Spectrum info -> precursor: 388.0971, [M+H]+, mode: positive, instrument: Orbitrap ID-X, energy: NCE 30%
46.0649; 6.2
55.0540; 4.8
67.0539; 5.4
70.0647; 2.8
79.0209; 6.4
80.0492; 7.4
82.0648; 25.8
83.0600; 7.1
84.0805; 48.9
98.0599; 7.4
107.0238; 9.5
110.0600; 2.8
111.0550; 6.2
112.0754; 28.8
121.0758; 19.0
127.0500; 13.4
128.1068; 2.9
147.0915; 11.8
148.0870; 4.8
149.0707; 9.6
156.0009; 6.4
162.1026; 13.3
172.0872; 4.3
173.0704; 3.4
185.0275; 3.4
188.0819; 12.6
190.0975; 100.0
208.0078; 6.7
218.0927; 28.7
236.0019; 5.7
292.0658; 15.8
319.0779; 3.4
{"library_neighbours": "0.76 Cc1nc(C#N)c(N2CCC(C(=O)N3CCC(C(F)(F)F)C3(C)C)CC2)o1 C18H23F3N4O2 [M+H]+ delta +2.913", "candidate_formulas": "C13H20F3N3O3S2 (0.0 ppm), C18H15ClFN5O2 (0.0 ppm), C16H14FN7O2S (-4.0 ppm), C19H10FN7O2 (+4.7 ppm); 77 CHNOPSFCl formulas within 5 ppm", "formula": "C18H15ClFN5O2", "fragments": "218.0927 C11H12N3O2+, 190.0975 C10H12N3O+, 188.0819 C10H10N3O+, 162.1026 C9H12N3+, 147.0915 C9H11N2+, 121.0758 C7H9N2+, 84.0805 C5H10N+, 82.0648 C5H8N+", "groups": "nitrile, benzene ring, piperidine, aryl fluoride, aryl chloride", "smiles": "Cc1nc(C#N)c(N2CCC(c3nc(-c4ccc(Cl)cc4F)no3)CC2)o1"}
